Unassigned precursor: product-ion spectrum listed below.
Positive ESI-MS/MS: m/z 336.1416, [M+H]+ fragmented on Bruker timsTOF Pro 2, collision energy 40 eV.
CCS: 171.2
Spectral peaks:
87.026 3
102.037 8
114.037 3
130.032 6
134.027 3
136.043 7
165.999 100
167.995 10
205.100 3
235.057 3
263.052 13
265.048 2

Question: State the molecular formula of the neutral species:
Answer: C13H25N3O3S2
Question: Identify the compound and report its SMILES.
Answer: C1CN(C(=O)C2CCCN2S(=O)(=O)N(CC)CC)CCS1
